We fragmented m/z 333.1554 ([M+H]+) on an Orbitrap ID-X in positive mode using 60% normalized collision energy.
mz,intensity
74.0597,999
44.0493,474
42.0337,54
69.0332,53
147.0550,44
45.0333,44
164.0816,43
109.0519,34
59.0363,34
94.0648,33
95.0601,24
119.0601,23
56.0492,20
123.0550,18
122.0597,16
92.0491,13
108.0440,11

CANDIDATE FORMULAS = C16H20N4O4 (-1.0 ppm), C16H26ClFN2S (-2.4 ppm), C13H26F2O5S (+3.7 ppm), C13H21FN4O5 (-4.4 ppm), C9H17F5N8 (-4.5 ppm); 24 CHNOPSFCl formulas within 5 ppm
FORMULA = C16H20N4O4
FRAGMENTS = 74.0597 C3H8NO+; 44.0493 C2H6N+; 42.0337 C2H4N+
SMILES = COCC(N)C(=O)Nc1ccc(OCc2noc(C3CC3)n2)cc1
